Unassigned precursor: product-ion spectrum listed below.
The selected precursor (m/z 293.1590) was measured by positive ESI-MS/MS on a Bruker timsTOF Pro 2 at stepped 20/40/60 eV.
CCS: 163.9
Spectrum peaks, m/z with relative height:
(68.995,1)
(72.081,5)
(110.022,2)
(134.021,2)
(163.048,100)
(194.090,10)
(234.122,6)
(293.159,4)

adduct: [M+H]+
precursor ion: C12H20F3N4O+
fragments: 234.122 C10H15F3N3+; 194.090 C7H11F3N3+; 163.048 C6H6F3N2+
formula: C12H19F3N4O
rdbe: 4
smiles: CCCC(N)C(=O)N(C)Cc1cn(C)nc1C(F)(F)F
